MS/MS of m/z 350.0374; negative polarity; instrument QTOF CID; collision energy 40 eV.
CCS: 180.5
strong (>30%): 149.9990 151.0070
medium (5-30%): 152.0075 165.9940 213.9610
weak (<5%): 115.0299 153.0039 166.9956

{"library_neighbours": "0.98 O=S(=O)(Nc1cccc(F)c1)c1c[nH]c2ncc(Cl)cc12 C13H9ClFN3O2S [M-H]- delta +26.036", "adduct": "[M-H]-", "neutral_mass": "351.0444", "candidate_formulas": "C15H14ClN3O3S (+0.7 ppm), C9H17F3N3O2PS2 (-1.5 ppm), C16H9F4N3S (-1.9 ppm), C13H5N9O4 (-5.1 ppm); 123 CHNOPSFCl formulas within 10 ppm", "formula": "C15H14ClN3O3S", "fragments": "213.9610 C7H3ClN2O2S-, 151.0070 C7H4ClN2-, 115.0299 C7H3N2-", "smiles": "COCc1cccc(NS(=O)(=O)c2c[nH]c3ncc(Cl)cc23)c1", "name": "5-chloro-N-[3-(methoxymethyl)phenyl]-1H-pyrrolo[2,3-b]pyridine-3-sulfonamide"}
